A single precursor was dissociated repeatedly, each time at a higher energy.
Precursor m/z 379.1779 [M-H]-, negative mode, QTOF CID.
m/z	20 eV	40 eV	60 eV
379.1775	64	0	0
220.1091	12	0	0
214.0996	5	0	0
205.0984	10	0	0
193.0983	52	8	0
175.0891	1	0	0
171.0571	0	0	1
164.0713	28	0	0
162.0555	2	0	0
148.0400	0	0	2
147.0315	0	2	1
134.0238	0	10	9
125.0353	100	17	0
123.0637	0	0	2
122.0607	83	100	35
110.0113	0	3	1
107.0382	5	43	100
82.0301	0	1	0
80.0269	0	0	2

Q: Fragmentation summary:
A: 193.0983 C10H13N2O2-; 164.0713 C9H10NO2-; 122.0607 C7H8NO-
Q: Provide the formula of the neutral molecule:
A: C21H24N4O3
Q: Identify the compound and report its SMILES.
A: CCc1ccc(-c2noc(CN(C)CC(=O)Nc3cccc(OC)c3)n2)cc1
Q: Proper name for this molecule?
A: 2-({[3-(4-ethylphenyl)-1,2,4-oxadiazol-5-yl]methyl}(methyl)amino)-N-(3-methoxyphenyl)acetamide
